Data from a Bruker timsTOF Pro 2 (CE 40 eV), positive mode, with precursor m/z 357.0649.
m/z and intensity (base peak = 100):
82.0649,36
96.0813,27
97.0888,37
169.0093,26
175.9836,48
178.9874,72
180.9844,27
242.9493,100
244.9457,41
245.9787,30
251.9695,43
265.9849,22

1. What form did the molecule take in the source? [M+H]+
2. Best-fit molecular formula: C13H16ClF3N2O2S
3. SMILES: CC1CC(N)CCN1S(=O)(=O)c1c(Cl)cccc1C(F)(F)F
4. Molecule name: 1-[2-chloro-6-(trifluoromethyl)benzenesulfonyl]-2-methylpiperidin-4-amine
